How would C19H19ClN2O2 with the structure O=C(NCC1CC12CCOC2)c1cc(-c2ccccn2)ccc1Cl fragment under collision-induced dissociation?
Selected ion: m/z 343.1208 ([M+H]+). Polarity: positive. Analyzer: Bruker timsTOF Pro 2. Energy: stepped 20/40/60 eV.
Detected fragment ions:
153.0578   22 / 188.0267   91 / 216.0214   100 / 233.0477   25 / 343.1210   27
